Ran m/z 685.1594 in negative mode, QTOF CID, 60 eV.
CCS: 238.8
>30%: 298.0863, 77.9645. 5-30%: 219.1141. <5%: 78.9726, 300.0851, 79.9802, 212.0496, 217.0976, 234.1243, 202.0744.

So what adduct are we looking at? [2M-H]-
Monoisotopic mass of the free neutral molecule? 343.0838
What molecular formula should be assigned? C13H17N3O6S
Main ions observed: 298.0863 C12H16N3O4S-; 219.1141 C12H15N2O2-; 78.9726 HNO2S-; 77.9645 NO2S-
Give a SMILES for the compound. COC(C)(C(=O)O)C(=O)Nc1ccc2c(c1)N(S(N)(=O)=O)CC2
